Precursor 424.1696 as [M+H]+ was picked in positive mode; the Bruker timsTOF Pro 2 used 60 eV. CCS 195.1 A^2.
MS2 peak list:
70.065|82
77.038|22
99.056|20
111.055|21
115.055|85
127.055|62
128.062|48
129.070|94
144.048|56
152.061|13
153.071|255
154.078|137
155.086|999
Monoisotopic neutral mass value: 423.1617
Give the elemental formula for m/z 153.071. C12H9+
Formula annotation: C23H25N3O3S
Functional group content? amide, thioether, benzene ring
Translate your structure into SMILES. Cc1cc(NC(=O)CSCC(=O)N(C2CC2)C(C)c2cccc3ccccc23)no1
Substance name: N-cyclopropyl-2-({[(5-methyl-1,2-oxazol-3-yl)carbamoyl]methyl}sulfanyl)-N-[1-(naphthalen-1-yl)ethyl]acetamide
